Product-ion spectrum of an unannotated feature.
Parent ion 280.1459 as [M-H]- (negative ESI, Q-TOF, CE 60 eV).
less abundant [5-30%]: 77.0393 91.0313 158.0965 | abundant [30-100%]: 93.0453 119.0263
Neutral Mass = 281.1528
Formula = C17H19N3O
Groups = urea; benzene ring; pyridine; piperidine
Smiles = O=C(Nc1cccnc1)N1CCC(c2ccccc2)CC1
